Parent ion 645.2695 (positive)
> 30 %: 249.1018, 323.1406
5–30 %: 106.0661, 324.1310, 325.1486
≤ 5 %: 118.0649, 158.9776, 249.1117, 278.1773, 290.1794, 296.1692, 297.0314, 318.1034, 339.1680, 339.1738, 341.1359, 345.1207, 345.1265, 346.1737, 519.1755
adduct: [2M+H]+
formula: C19H18N2O3
precursor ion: C38H37N4O6+
smiles: CC(Cc1ccc(NC(=O)c2cc3ccccc3[nH]2)cc1)C(=O)O
instrument: Bruker timsTOF Pro 2
collision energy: stepped 20/40/60 eV
ccs: 241.8
